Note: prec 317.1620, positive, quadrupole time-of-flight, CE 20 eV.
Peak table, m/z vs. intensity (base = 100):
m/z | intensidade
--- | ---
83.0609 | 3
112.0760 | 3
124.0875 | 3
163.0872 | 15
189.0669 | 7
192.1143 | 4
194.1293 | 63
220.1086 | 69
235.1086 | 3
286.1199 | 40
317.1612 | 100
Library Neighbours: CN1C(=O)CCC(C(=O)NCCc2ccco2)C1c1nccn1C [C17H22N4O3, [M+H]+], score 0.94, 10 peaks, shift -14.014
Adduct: [M+H]+
Neutral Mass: 316.1535
Candidate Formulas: C16H20N4O3 (+3.7 ppm), C8H25ClN8OS (-4.2 ppm), C12H25FO8 (+4.4 ppm); 35 CHNOPSFCl formulas within 10 ppm
Formula: C16H20N4O3
Fragments: 286.1199 C15H16N3O3+; 220.1086 C11H14N3O2+; 194.1293 C10H16N3O+
Smiles: CN1C(=O)CCC(C(=O)NCc2ccoc2)C1c1nccn1C
